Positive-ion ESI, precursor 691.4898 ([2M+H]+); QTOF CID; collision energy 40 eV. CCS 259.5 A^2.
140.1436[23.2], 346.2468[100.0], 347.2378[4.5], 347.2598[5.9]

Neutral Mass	345.2416
Formula	C20H31N3O2
Fragments	140.1436 C9H18N+
Smiles	CC(C)C(C(=O)NCc1cccc(C(=O)N(C)C)c1)N1CCCCC1
